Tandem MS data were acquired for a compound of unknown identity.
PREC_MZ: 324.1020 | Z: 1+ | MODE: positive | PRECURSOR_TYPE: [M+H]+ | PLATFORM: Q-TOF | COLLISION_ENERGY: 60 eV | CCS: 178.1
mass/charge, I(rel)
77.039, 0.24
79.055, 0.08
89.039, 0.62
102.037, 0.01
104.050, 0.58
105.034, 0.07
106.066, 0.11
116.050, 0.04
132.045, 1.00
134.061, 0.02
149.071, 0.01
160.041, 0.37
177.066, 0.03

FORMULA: C14H17N3O4S
NAME: 3-{4-[(carbamoylamino)methyl]benzamido}thiolane-3-carboxylic acid
SMILES: C1CSCC1(NC(=O)c1ccc(CNC(N)=O)cc1)C(=O)O
